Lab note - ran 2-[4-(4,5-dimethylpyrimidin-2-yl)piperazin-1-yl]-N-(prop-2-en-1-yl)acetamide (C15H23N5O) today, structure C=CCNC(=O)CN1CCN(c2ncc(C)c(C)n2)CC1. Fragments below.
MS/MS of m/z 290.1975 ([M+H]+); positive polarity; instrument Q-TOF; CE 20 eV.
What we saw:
141.1024 (2)
150.1032 (78)
176.1188 (7)
179.1296 (6)
205.1454 (75)
290.1980 (100)
Ion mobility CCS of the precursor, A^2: 176.8
